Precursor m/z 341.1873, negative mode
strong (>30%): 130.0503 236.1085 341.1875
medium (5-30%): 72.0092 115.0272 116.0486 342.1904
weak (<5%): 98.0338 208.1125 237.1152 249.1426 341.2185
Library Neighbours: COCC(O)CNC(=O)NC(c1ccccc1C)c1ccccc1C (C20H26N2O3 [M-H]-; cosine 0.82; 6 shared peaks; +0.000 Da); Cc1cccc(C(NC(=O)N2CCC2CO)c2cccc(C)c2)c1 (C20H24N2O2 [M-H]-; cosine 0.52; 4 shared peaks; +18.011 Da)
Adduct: [M-H]-
Neutral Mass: 342.1943
Candidate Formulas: C11H28FN6O3P (+0.4 ppm), C20H26N2O3 (+0.7 ppm), C15H24F2N6O (-9.9 ppm); 39 CHNOPSFCl formulas within 10 ppm
Formula: C20H26N2O3
Precursor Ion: C20H25N2O3-
Fragments: 236.1085 C16H14NO-; 130.0503 C5H8NO3-; 115.0272 C4H5NO3-
Rdbe: 9
Smiles: c1ccc(C)cc1C(NC(=O)NCC(O)COC)c1cccc(C)c1
Instrument: Bruker timsTOF Pro 2
Collision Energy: 20/40/60 eV combined
Ccs: 191.7
